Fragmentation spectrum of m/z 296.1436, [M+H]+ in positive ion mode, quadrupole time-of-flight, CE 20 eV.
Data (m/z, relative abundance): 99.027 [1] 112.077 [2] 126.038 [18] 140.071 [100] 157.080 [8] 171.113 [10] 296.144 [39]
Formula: C14H21N3O2S
Smiles: CCc1cnc(CN(C)C(=O)C2CCN(C)C(=O)C2)s1
